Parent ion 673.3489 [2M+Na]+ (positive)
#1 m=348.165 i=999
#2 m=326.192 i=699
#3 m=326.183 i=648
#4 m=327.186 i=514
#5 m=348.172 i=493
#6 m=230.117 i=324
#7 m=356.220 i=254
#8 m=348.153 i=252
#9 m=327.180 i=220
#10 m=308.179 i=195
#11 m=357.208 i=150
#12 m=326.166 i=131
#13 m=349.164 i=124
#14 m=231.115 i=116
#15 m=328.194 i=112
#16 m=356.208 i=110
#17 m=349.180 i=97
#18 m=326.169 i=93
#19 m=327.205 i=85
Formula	C19H23N3O2
Fragments	230.117 C14H16NO2+
Smiles	Cc1cc(C)n(Cc2ccc(C(=O)N3CC(O)C4(CC4)C3)cc2)n1
Instrument	Bruker timsTOF Pro 2
Collision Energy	40 eV
Ccs	255.2
